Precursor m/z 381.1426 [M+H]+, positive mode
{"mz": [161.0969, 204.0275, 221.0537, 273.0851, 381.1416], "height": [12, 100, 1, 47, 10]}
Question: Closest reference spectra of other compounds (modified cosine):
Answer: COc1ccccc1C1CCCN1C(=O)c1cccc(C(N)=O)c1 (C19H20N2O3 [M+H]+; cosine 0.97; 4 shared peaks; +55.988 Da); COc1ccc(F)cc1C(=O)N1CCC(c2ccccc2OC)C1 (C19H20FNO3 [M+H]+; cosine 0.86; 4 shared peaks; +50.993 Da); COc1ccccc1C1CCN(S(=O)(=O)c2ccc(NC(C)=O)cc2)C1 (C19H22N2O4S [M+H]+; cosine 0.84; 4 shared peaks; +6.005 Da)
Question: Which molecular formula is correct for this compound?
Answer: C19H19F3N2O3
Question: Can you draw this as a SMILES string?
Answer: COc1ccc(C2CCCN2C(=O)c2ccc(OCC(F)(F)F)nc2)cc1
Question: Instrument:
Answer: Bruker timsTOF Pro 2
Question: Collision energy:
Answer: 20 eV
Question: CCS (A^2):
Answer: 190.9
